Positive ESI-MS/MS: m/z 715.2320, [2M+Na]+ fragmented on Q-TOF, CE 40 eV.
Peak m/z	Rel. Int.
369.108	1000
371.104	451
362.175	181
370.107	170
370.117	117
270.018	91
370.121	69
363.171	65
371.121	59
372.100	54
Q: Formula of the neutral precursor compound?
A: C17H19ClN4O2
Q: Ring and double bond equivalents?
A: 10
